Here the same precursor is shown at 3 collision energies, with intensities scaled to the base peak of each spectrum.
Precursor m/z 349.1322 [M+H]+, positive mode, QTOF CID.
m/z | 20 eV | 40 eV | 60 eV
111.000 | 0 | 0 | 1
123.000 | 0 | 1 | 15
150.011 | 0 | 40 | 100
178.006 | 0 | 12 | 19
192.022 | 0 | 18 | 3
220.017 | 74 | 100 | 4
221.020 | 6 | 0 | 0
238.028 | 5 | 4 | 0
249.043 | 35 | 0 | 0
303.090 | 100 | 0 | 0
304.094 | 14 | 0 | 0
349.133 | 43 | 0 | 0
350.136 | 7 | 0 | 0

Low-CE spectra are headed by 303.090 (C16H16ClN2O2+); high-CE spectra are headed by 150.011 (C8H5ClN+).
Question: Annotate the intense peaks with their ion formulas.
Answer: 303.090 C16H16ClN2O2+; 249.043 C12H10ClN2O2+; 220.017 C11H7ClNO2+; 192.022 C10H7ClNO+; 178.006 C9H5ClNO+; 150.011 C8H5ClN+
Question: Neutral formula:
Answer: C18H21ClN2O3
Question: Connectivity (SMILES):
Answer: CCOC1CCN(C(=O)c2nc(-c3ccc(Cl)cc3)oc2C)CC1
